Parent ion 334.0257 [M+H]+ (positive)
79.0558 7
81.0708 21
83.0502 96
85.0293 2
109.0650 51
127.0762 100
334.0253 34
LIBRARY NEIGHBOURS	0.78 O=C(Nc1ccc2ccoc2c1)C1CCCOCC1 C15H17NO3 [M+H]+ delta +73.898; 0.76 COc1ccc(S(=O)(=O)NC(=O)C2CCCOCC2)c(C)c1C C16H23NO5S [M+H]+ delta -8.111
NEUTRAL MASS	333.0176
FORMULA	C13H14BrF2NO2
GROUPS	amide; benzene ring; aryl fluoride; aryl bromide
SMILES	N(C(=O)CCC1CCOC1)c1cc(Br)c(F)cc1F
INSTRUMENT	Bruker timsTOF Pro 2
COLLISION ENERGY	20 eV
